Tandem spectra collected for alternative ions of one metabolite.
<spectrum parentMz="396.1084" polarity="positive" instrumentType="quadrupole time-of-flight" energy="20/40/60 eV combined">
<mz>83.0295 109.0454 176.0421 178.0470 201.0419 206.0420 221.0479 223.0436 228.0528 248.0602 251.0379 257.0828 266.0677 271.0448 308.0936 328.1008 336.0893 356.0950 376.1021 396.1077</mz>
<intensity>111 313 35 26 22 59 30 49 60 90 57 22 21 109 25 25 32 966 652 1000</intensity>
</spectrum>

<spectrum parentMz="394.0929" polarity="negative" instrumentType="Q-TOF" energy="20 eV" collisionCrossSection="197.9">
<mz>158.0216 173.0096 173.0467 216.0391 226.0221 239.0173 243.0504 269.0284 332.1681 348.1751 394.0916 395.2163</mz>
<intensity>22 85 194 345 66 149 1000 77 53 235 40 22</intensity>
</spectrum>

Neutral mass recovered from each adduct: 395.1011 from 396.1084 as [M+H]+; 395.1002 from 394.0929 as [M-H]-.
formula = C17H13F4N5O2
fragments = from the [M-H]- precursor, 243.0504 C9H6F3N4O-; 239.0173 C9H2F3N4O-; 173.0467 C8H5N4O-
smiles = COc1ccc(-n2ncc(C(=O)Nc3cc(C)cc(F)c3)c2C(F)(F)F)nn1
